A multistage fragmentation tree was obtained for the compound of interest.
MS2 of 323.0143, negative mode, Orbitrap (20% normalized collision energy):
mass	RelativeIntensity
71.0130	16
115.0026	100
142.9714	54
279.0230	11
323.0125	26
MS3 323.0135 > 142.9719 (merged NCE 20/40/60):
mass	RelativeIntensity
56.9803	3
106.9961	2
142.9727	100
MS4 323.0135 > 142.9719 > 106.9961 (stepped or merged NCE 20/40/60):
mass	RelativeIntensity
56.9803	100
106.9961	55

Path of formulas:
C15H12ClO4S- -(C9H8O4)-> C6H4ClS- -(ClH)-> C6H3S-
- Ion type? [M-H]-
- Determine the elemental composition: C15H13ClO4S
- Elucidated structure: O=C1OC2C3CC(C2Sc2ccc(Cl)cc2)C(C(=O)O)C13
